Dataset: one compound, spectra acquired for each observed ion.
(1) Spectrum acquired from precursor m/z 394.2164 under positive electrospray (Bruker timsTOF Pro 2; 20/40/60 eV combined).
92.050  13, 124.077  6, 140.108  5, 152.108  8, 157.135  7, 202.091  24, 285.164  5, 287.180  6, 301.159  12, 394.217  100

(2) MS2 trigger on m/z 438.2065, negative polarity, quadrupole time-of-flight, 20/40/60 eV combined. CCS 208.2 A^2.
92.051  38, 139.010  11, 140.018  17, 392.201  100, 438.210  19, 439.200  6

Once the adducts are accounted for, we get 393.2091 from 394.2164 as [M+H]+; 393.2083 from 438.2065 as [M+HCOO]-.
Molecular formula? C20H31N3O3S
Note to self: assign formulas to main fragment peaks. from the [M+H]+ precursor, 301.159 C14H25N2O3S+, 202.091 C9H16NO2S+, 157.135 C8H17N2O+, 152.108 C9H14NO+, 92.050 C6H6N+
Compound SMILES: O1CCN(CC(=O)NCC(C)C)CC12CCS(=O)(=Nc1ccccc1)CC2
Identity: N-(2-methylpropyl)-2-[9-oxo-9-(phenylimino)-1-oxa-9lambda6-thia-4-azaspiro[5.5]undecan-4-yl]acetamide
